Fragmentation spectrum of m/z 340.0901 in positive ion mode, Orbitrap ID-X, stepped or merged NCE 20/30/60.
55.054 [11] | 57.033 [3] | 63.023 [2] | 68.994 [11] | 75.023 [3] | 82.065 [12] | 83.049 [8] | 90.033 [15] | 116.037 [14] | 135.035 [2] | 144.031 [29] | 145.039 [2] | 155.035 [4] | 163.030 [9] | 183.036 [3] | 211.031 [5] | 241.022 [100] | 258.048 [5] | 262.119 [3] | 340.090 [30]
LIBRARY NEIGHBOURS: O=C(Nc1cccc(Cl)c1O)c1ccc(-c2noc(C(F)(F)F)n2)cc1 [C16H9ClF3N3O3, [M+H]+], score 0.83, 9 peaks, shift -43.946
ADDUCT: [M+H]+
CANDIDATE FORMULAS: C15H12F3N3O3 (-0.7 ppm), C16H16F2NO3P (-2.2 ppm), C10H21ClF2NO5P (+4.2 ppm); 47 CHNOPSFCl formulas within 5 ppm
FORMULA: C15H12F3N3O3
FRAGMENTS: 241.022 C10H4F3N2O2+; 144.031 C8H4N2O+; 90.033 C6H4N+
SMILES: O=C(c1cccc(-c2noc(C(F)(F)F)n2)c1)N1C2COCC1C2
